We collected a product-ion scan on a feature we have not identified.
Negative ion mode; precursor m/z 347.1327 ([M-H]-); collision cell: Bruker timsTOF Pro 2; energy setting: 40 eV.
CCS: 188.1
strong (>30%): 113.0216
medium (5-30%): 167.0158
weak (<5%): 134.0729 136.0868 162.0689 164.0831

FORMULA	C17H18F2N4O2
SMILES	CC(NC(=O)C(=O)NC1CCc2[nH]ncc2C1)c1ccc(F)c(F)c1
